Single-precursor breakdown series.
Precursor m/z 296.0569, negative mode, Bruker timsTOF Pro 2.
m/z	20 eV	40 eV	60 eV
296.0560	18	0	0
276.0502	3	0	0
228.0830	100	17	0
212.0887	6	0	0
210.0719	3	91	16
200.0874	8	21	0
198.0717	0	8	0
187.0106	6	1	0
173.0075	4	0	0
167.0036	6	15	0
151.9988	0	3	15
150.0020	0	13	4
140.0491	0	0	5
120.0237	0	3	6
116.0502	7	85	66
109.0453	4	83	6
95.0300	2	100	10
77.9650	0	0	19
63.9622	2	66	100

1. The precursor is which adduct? [M-H]-
2. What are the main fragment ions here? 167.0036 C7H5NO2S-, 150.0020 C7H4NOS-, 109.0453 C7H6F-, 95.0300 C6H4F-, 77.9650 NO2S-, 63.9622 O2S-
3. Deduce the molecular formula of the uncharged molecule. C14H13F2NO2S
4. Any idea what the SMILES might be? O=S(=O)(Cc1ccccc1F)NCc1ccc(F)cc1
5. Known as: 1-(2-fluorophenyl)-N-[(4-fluorophenyl)methyl]methanesulfonamide
